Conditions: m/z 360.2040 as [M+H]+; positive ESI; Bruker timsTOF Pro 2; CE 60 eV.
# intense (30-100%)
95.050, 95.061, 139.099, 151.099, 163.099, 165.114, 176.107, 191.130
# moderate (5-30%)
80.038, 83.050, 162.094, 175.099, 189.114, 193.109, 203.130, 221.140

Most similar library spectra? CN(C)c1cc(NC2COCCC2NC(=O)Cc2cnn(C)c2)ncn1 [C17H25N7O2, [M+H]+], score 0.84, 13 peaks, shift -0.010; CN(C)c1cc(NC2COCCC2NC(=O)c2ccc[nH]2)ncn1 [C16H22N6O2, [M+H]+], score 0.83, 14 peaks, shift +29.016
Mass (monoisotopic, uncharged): 359.1957
What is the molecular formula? C18H25N5O3
Give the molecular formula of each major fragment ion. 191.130 C10H15N4+, 176.107 C11H14NO+, 165.114 C8H13N4+, 163.099 C8H11N4+, 151.099 C7H11N4+, 139.099 C6H11N4+, 95.061 C5H7N2+, 95.050 C6H7O+
What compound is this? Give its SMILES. Cc1ccoc1CC(=O)NC1CCOCC1Nc1cc(N(C)C)ncn1
